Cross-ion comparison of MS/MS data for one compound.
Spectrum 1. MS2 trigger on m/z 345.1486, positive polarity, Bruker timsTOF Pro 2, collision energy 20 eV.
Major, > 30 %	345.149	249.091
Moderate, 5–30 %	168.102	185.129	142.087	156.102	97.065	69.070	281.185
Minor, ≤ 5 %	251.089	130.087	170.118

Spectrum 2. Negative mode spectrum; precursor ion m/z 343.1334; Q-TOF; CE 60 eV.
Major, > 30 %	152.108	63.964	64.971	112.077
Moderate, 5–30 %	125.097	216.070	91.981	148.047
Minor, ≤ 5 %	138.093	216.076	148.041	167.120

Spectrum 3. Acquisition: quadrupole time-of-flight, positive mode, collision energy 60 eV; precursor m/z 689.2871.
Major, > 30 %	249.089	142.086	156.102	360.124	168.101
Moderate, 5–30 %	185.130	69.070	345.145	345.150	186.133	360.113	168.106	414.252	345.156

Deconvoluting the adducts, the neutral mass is 344.1413 from 345.1486 as [M+H]+, 344.1407 from 343.1334 as [M-H]-, 344.1399 from 689.2871 as [2M+H]+.
Formula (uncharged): C15H24N2O5S. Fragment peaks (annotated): from the [2M+H]+ precursor, 249.089 C9H17N2O4S+; 69.070 C5H9+. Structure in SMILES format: CC1CN(S(=O)(=O)C2CN(C(=O)C3CCCC3)C2)CC1C(=O)O.
